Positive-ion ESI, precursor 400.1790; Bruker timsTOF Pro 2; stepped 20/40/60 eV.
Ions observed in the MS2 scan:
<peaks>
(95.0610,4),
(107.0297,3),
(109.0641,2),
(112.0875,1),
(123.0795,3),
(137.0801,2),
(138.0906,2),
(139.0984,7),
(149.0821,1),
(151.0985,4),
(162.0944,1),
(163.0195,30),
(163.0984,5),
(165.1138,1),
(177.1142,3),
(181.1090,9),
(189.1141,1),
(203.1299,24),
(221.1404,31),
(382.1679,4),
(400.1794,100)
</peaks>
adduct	[M+H]+
neutral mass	399.1707
precursor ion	C20H23FN5O3+
fragments	382.1679 C20H21FN5O2+; 163.0195 C9H4FO2+; 107.0297 C7H4F+
neutral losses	H2O (water) to 382.1679
formula	C20H22FN5O3
rdbe	12
groups	amide; alcohol; aniline nitrogen; benzene ring; pyrrolidine; furan; pyrimidine
smiles	CN(C)c1cc(N2CC(O)CC2CNC(=O)c2coc3cc(F)ccc23)ncn1
